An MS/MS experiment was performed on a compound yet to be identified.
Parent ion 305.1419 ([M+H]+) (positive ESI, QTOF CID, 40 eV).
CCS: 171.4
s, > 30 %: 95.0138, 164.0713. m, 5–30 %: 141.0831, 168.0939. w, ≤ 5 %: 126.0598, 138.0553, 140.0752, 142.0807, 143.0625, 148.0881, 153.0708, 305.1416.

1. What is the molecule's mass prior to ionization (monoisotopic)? 304.1336
2. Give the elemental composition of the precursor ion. C15H18FN4O2+
3. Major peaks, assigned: 168.0939 C8H11FN3+; 164.0713 C9H10NO2+; 95.0138 C5H3O2+
4. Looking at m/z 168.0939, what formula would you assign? C8H11FN3+
5. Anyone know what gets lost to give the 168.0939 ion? C7H7NO2
6. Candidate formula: C15H17FN4O2
7. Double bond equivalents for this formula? 9
8. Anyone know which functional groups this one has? amide; piperazine; furan; pyrimidine; aryl fluoride
9. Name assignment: 4-ethyl-5-fluoro-6-[4-(furan-2-carbonyl)piperazin-1-yl]pyrimidine
10. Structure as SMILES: CCc1ncnc(N2CCN(C(=O)c3ccco3)CC2)c1F
